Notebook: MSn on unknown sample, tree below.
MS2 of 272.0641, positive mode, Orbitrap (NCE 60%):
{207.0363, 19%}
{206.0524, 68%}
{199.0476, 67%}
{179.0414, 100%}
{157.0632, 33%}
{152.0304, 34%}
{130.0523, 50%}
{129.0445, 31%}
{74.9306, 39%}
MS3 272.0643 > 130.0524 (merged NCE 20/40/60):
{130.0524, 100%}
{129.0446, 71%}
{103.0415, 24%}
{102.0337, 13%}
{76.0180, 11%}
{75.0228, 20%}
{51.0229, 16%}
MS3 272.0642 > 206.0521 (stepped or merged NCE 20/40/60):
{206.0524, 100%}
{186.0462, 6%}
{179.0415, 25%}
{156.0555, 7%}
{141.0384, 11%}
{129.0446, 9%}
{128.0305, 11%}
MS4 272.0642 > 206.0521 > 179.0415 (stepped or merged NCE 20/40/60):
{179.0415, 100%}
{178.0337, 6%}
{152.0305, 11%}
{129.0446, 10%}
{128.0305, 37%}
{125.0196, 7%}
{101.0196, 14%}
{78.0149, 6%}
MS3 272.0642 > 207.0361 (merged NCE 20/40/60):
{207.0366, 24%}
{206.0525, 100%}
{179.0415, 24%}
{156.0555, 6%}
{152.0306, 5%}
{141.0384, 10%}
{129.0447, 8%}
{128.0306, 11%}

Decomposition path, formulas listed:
C11H9F3N3O2+ -(CH3FO2)-> C10H6F2N3+ -(CHN)-> C9H5F2N2+
adduct: [M+H]+
formula: C11H8F3N3O2
smiles: c1(C(=O)O)cnn2c(C(F)(F)F)cc(C3CC3)nc12
